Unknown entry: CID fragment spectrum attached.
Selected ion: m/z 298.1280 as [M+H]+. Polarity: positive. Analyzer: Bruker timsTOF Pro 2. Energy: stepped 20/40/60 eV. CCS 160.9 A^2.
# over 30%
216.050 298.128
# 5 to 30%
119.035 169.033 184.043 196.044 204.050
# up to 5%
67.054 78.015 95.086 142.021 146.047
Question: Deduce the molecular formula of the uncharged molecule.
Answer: C13H14F3N5
Question: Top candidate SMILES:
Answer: FC(F)(F)c1nc(N2CCC3CCCC32)c2nc[nH]c2n1
